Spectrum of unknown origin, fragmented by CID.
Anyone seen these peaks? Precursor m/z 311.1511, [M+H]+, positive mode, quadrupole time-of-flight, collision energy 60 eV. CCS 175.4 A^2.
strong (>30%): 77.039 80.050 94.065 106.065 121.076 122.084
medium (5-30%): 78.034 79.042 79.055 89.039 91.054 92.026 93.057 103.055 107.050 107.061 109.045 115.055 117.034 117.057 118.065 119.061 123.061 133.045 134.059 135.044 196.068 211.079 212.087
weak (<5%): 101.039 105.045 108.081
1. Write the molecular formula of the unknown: C17H18N4O2
2. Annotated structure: COc1ccc(-c2nc(CNC(C)c3ccncc3)no2)cc1
3. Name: {[5-(4-methoxyphenyl)-1,2,4-oxadiazol-3-yl]methyl}[1-(pyridin-4-yl)ethyl]amine
